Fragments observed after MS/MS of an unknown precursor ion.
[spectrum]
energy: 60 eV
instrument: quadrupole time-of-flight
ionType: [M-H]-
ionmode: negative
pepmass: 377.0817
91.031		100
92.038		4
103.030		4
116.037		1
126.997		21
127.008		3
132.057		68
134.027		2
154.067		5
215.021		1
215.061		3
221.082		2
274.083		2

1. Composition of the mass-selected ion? C20H14ClN4O2-
2. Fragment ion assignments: 154.067 C11H8N-, 132.057 C7H6N3-, 126.997 C6H4ClO-
3. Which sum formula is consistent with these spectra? C20H15ClN4O2
4. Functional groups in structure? amide; benzene ring; pyridine; aryl chloride
5. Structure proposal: Cc1nnc2ccc(C(=O)Nc3ccccc3Oc3ccccc3Cl)cn12
